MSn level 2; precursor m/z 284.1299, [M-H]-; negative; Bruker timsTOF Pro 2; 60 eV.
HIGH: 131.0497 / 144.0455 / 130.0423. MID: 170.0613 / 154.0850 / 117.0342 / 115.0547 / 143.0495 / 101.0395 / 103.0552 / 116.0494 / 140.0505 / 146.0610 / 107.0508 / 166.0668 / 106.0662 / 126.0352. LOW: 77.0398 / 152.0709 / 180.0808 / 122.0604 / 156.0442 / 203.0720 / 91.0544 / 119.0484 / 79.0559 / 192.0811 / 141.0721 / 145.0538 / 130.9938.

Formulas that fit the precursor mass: C9H21ClFN5O2 (+1.4 ppm), C14H20FNO4 (-1.6 ppm), C17H19NO3 (+2.4 ppm), C14H23NO3S (-9.4 ppm); 23 CHNOPSFCl formulas within 10 ppm. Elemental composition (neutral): C17H19NO3. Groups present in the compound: carboxylic acid; amide; benzene ring; piperidine. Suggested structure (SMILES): O=C(O)C1CC12CCN(C(=O)C1Cc3ccccc31)CC2.
